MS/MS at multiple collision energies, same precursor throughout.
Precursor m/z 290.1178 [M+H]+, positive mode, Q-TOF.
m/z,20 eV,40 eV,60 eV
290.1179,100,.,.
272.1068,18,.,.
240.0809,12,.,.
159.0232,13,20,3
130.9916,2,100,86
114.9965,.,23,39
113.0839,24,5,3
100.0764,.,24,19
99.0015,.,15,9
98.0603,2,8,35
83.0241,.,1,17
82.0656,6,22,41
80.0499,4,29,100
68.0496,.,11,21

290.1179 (C11H20N3O4S+) dominates at low energy and 80.0499 (C5H6N+) at high energy.
Q: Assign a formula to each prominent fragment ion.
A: 272.1068 C11H18N3O3S+, 240.0809 C10H14N3O2S+, 159.0232 C5H7N2O2S+, 130.9916 C3H3N2O2S+, 114.9965 C3H3N2OS+, 113.0839 C6H11NO+, 100.0764 C5H10NO+, 99.0015 C3H3N2S+
Q: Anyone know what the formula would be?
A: C11H19N3O4S
Q: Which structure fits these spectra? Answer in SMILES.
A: CCn1nccc1S(=O)(=O)N1CC(OC)CC1CO
